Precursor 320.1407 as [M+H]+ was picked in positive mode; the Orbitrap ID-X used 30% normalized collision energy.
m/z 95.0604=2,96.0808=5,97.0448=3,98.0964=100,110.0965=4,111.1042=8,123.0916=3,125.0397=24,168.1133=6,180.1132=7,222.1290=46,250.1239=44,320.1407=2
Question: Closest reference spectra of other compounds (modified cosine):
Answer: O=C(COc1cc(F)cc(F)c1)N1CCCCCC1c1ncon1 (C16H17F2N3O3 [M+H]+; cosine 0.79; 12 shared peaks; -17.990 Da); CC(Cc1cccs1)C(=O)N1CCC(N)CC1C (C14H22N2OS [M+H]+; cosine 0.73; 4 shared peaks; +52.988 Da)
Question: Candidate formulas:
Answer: C8H20ClF2N7O2 (-0.3 ppm), C16H18FN3O3 (+0.6 ppm), C17H22NO3P (-1.0 ppm), C12H17N9S (+2.1 ppm), C10H24Cl2FN5O (-2.4 ppm); 22 CHNOPSFCl formulas within 5 ppm
Question: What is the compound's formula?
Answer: C16H18FN3O3
Question: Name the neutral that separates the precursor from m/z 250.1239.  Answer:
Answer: C2H2N2O
Question: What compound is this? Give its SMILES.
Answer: O=C(COc1ccccc1F)N1CCCCCC1c1ncon1
